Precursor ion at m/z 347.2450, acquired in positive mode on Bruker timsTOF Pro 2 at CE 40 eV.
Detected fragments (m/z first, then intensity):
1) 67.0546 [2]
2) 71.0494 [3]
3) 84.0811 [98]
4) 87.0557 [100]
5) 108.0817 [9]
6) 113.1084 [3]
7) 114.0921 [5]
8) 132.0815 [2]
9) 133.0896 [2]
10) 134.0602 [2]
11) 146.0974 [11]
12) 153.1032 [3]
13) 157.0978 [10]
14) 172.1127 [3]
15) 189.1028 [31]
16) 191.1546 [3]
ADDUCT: [M+H]+
FORMULA: C19H30N4O2
SMILES: CC(C)C(=O)NCCNC(=O)N1CCC(N(C)c2ccccc2)CC1
